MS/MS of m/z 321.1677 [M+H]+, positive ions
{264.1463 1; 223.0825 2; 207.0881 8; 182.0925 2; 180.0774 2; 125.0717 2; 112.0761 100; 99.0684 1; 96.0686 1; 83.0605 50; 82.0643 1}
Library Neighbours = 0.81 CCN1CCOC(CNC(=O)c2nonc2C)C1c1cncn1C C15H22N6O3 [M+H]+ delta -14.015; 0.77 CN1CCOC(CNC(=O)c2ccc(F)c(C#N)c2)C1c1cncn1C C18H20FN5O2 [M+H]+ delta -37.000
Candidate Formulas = C14H20N6O3 (+2.3 ppm), C12H25N4O4P (-2.9 ppm), C13H25ClN4O3 (-3.4 ppm), C13H24N2O7 (+6.5 ppm); 34 CHNOPSFCl formulas within 10 ppm
Formula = C14H20N6O3
Precursor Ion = C14H21N6O3+
Fragments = 207.0881 C9H11N4O2+; 112.0761 C6H10NO+; 83.0605 C4H7N2+
Groups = amide, tertiary amine, morpholine, imidazole
Smiles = Cc1nonc1C(=O)NCC1OCCN(C)C1c1cncn1C
Instrument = Bruker timsTOF Pro 2
Collision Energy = 40 eV
Ccs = 171.2
